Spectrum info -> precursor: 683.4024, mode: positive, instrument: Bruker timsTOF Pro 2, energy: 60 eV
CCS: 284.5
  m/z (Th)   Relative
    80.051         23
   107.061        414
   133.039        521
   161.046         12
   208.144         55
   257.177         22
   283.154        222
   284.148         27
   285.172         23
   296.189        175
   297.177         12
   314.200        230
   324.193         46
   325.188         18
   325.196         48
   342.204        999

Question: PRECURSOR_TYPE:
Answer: [2M+H]+
Question: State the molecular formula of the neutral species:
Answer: C17H23N7O
Question: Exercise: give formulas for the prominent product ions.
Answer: 342.204 C17H24N7O+; 324.193 C17H22N7+; 208.144 C11H18N3O+; 133.039 C7H5N2O+; 107.061 C6H7N2+
Question: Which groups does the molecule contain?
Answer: amide; pyridine; pyrazole
Question: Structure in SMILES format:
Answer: CC(Cc1cc(NC(=O)c2cnc3c(c2)nnn3C)[nH]n1)C(C)(C)C
